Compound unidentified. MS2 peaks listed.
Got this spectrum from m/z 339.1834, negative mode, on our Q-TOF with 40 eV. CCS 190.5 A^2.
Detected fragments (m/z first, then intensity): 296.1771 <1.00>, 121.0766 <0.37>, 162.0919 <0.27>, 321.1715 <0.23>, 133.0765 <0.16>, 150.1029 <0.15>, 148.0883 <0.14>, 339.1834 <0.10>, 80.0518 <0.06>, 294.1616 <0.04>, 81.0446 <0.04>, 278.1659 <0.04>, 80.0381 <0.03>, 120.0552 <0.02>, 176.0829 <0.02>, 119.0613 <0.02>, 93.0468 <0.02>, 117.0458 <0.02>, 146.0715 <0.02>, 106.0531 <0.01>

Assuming [M-H]-, what neutral mass results? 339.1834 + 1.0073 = 340.1907 Da.
Mass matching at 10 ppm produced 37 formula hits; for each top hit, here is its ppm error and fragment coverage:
C16H25FN4O3 -1.2 ppm, 100%
C19H24N4O2 +2.2 ppm, 100%
C12H21FN10O +6.7 ppm, 99%
C16H28N4O2S -7.7 ppm, 99%
Equal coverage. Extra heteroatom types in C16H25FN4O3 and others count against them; C19H24N4O2 stands (+2.2 ppm, RDBE 10).
Fragment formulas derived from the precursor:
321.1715 C19H21N4O-, loss of water (H2O)
296.1771 C18H22N3O-, loss of isocyanic acid (CHNO)
162.0919 C10H12NO-, loss of C9H11N3O
133.0765 C8H9N2-, loss of C11H14N2O2
121.0766 C7H9N2-, loss of C12H14N2O2
Interpreted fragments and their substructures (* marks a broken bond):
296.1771 *c1cc(C2CCCN(C(=O)c3ccc(C(C)C)cc3)C2)n[nH]1
162.0919 *N(*)C(=O)c1ccc(C(C)C)cc1
Candidate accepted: [nH]1nc(C2CCCN(C(=O)c3ccc(C(C)C)cc3)C2)cc1C(N)=O, C19H24N4O2.
Stereoisomers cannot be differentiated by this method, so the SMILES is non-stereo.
